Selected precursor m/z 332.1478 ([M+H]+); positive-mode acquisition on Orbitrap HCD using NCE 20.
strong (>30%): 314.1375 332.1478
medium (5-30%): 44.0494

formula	C19H22FNOS
groups	alcohol; tertiary amine; benzene ring; piperidine; aryl fluoride
smiles	CN1CCC(C(O)c2ccccc2Sc2ccccc2F)CC1
